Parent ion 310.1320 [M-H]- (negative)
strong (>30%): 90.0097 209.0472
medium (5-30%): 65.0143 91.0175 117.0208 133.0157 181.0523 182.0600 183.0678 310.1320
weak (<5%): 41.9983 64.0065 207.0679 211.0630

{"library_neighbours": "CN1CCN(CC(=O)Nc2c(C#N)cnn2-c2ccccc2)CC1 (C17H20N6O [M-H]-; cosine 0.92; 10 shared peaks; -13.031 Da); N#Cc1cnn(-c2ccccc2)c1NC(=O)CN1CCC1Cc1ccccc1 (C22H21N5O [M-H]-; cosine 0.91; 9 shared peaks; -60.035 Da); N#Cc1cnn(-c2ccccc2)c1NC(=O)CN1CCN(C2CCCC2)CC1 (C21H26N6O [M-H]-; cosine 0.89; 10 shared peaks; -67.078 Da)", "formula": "C16H17N5O2", "fragments": "209.0472 C11H5N4O-; 183.0678 C10H7N4-; 133.0157 C5HN4O-; 117.0208 C5HN4-; 90.0097 C4N3-", "diagnostic_ions": "41.9983 = cyanate", "smiles": "C(C(=O)Nc1c(C#N)cnn1-c1ccccc1)N1CCOCC1", "instrument": "Orbitrap ID-X", "collision_energy": "60% (normalized)"}
